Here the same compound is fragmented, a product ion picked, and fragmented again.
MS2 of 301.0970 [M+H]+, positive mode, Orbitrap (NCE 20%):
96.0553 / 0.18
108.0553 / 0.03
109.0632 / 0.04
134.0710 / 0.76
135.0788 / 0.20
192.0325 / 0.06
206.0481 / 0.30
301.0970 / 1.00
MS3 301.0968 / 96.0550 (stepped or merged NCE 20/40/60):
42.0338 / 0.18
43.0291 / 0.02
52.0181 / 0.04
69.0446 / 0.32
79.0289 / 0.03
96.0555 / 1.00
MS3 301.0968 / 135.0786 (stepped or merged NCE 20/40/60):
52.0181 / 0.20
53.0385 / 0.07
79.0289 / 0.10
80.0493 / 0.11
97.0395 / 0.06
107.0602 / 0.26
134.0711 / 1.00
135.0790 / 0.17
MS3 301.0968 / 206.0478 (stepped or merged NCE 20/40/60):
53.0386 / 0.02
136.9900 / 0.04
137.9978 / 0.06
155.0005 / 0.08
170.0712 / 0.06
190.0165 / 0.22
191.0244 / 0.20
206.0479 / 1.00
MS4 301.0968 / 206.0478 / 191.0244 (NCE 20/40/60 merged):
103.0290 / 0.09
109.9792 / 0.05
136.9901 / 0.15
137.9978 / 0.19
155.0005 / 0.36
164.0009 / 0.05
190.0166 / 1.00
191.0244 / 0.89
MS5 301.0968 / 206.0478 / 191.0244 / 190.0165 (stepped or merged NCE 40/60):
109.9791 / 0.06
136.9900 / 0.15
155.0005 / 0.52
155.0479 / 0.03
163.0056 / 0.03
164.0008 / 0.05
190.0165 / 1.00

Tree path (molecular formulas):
C14H14ClN6+, minus C10H8ClN3 gives C4H6N3+
C14H14ClN6+, minus C7H5ClN3 gives C7H9N3+
C14H14ClN6+, minus C4H5N3 gives C10H9ClN3+, minus CH3 gives C9H6ClN3+, minus H gives C9H5ClN3+
{"formula": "C14H13ClN6", "smiles": "CN(c1ncc(C#N)cc1Cl)C1CN(c2cnccn2)C1"}
